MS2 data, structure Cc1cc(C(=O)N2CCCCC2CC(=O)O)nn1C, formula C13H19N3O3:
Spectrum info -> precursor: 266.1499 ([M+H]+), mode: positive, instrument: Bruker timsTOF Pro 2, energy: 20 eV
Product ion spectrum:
123.0562/100
141.0668/11
206.1295/76
248.1401/17
266.1504/35
Collision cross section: 158.6
